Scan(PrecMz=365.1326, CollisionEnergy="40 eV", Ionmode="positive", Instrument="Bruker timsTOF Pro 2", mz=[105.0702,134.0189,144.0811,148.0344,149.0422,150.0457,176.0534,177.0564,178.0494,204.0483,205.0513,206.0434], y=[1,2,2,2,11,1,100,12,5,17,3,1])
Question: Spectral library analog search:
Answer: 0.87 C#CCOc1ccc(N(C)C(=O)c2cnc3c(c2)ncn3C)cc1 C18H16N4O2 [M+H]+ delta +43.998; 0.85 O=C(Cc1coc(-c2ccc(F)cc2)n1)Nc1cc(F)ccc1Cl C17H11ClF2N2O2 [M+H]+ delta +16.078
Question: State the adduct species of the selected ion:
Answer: [M+H]+
Question: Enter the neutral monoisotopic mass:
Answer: 364.1245
Question: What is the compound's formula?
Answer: C21H20N2O2S
Question: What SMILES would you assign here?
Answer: Cc1ccc(-c2csc(=O)n2CC(=O)N2CCCc3ccccc32)cc1
